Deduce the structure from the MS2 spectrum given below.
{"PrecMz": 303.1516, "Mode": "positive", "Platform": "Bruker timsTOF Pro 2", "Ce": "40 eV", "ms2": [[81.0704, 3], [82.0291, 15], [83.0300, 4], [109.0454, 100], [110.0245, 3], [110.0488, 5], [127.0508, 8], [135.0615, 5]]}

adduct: [M+H]+
formula: C17H19FN2O2
smiles: C1CCCC1(CNC(=O)c1cc(C)no1)c1ccc(F)cc1
name: N-{[1-(4-fluorophenyl)cyclopentyl]methyl}-3-methyl-1,2-oxazole-5-carboxamide
